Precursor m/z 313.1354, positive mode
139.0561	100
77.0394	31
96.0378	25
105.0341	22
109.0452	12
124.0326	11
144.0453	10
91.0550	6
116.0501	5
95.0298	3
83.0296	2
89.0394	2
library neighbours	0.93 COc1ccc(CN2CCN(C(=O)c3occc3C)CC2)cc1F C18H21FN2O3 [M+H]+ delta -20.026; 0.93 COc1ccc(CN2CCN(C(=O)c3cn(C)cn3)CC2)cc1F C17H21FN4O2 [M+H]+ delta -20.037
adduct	[M+H]+
formula	C18H17FN2O2
fragments	139.0561 C8H8FO+, 109.0452 C7H6F+, 96.0378 C6H5F+
groups	amide, methoxy, benzene ring, indole, aryl fluoride
name	N-[(3-fluoro-4-methoxyphenyl)methyl]-N-methyl-1H-indole-3-carboxamide
smiles	COc1ccc(CN(C)C(=O)c2c[nH]c3ccccc23)cc1F
instrument	Bruker timsTOF Pro 2
collision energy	60 eV
ccs	174.5
